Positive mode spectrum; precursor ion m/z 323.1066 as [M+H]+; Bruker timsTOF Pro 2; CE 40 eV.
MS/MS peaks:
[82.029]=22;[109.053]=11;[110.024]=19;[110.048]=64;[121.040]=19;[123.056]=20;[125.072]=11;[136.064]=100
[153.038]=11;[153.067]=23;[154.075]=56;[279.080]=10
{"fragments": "154.075 C7H10N2O2+; 153.067 C7H9N2O2+; 153.038 C8H9OS+; 136.064 C7H8N2O+; 125.072 C6H9N2O+; 123.056 C6H7N2O+; 121.040 C6H5N2O+; 110.048 C5H6N2O+", "formula": "C15H18N2O4S", "groups": "alcohol; sulfonamide; benzene ring; pyridine", "smiles": "c1cc(S(=O)(=O)Nc2ccc(=O)n(CCO)c2)cc(C)c1C", "name": "N-[1-(2-hydroxyethyl)-6-oxo-1,6-dihydropyridin-3-yl]-3,4-dimethylbenzene-1-sulfonamide"}
